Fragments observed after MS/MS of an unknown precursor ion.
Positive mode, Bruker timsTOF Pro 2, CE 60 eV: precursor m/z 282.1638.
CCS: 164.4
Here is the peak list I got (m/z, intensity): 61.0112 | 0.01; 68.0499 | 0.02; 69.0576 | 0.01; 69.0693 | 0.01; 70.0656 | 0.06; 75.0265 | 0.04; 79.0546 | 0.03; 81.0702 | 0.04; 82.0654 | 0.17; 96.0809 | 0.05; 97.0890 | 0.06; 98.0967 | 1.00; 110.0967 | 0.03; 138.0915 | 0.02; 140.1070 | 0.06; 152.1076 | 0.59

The [M+H]+ assignment implies a neutral mass of 282.1638 - 1.0073 = 281.1565 Da.
Formula: C14H23N3OS, +1.2 ppm, RDBE 5 (one of 15 candidates at 10 ppm).
Assign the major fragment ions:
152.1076 C9H14NO+, loss of C5H10N2S
140.1070 C8H14NO+, loss of C6H10N2S
98.0967 C6H12N+, loss of C8H12N2OS
82.0654 C5H8N+, loss of C9H16N2OS
70.0656 C4H8N+, loss of C10H16N2OS
The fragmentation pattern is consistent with CSCCC(=O)N1CCCCC1Cn1cc(C)cn1, formula C14H23N3OS.
Mirror-image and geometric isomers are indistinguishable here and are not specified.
